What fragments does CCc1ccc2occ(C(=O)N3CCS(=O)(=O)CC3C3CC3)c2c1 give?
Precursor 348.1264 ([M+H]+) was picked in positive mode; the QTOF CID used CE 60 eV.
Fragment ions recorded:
**High [30-100%]** 115.0545 [C9H7+] 130.0418 [C9H6O+] 173.0602 [C11H9O2+]
**Mid [5-30%]** 91.0544 [C7H7+] 102.0466 [C8H6+] 117.0701 [C9H9+] 158.0367 [C10H6O2+]
**Low [0-5%]** 195.0266
CCS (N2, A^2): 180.9
